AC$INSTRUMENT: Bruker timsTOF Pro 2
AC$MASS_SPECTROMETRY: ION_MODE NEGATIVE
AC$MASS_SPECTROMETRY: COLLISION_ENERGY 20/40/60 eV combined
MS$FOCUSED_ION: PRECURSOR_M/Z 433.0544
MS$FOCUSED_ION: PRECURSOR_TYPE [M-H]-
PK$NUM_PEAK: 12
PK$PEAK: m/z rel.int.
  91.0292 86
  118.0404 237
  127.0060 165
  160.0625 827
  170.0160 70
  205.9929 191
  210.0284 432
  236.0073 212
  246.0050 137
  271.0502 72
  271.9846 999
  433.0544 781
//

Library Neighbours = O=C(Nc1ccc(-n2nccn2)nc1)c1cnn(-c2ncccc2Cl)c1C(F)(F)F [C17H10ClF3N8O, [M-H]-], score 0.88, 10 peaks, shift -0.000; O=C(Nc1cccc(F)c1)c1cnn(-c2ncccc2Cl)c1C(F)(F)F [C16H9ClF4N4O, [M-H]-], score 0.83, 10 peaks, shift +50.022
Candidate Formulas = C17H10ClF3N8O (-0.3 ppm), C15H14F3N4O6P (+3.2 ppm), C18H13F2N4O5P (+5.8 ppm), C11H10F3N10O4P (+9.3 ppm); 349 CHNOPSFCl formulas within 10 ppm
Formula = C17H10ClF3N8O
Fragments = 271.9846 C10H2ClF3N3O-, 210.0284 C9H3F3N3-, 160.0625 C7H6N5-
Smiles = O=C(Nc1ccc(-n2cncn2)nc1)c1cnn(-c2ncccc2Cl)c1C(F)(F)F
